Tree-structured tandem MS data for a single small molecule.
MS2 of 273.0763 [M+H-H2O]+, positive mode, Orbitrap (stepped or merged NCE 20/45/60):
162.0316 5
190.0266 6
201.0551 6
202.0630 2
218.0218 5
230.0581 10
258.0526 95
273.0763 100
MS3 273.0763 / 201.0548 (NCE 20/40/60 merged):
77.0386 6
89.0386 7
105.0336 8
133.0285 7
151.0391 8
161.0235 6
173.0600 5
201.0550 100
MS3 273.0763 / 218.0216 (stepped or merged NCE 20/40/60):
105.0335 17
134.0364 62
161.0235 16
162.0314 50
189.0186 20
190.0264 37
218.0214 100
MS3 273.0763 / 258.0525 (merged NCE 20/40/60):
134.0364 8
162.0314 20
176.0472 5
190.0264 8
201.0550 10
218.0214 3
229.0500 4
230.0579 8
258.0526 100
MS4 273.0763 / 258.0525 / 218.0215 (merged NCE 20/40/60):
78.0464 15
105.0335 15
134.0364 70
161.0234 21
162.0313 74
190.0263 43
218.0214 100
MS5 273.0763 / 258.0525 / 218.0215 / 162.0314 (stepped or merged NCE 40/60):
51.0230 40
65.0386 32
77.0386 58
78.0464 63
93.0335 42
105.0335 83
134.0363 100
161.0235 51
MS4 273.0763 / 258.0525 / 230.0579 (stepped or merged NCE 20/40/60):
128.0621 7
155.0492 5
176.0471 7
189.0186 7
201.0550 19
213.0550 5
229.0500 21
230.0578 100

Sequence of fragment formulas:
C15H13O5+, minus C3H4O2 gives C12H9O3+
C15H13O5+, minus C4H7 gives C11H6O5+
C15H13O5+, minus CH3 gives C14H10O5+, minus C3H4 gives C11H6O5+, minus C2O2 gives C9H6O3+
C15H13O5+, minus CH3 gives C14H10O5+, minus CO gives C13H10O4+
- Elemental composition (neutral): C15H14O6
- Compound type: Naphthopyranones
- Biosynthesis-based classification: Polyketides / Naphthalenes / Naphthalenes and derivatives
- Any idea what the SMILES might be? COc1cc(O)cc2cc3c(c(O)c12)C(=O)CC(C)(O)O3
- Name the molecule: O8-Demethylfonsecin B
